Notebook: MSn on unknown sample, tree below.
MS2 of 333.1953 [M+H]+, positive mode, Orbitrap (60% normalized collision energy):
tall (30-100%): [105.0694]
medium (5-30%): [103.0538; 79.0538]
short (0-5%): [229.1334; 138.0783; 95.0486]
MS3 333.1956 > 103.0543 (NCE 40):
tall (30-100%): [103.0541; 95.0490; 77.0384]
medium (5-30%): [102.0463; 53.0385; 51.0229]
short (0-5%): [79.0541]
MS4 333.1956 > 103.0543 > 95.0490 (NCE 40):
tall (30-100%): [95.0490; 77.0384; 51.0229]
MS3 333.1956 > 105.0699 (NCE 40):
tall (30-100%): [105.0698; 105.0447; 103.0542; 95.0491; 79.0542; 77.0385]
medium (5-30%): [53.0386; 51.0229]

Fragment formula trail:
C22H25N2O+ -(C14H18N2O)-> C8H7+
C22H25N2O+ -(C14H16N2O)-> C8H9+
Give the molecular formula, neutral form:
C22H24N2O
Suggested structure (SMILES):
Cc1cc(NCCc2ccccc2)cc(=O)n1CCc1ccccc1
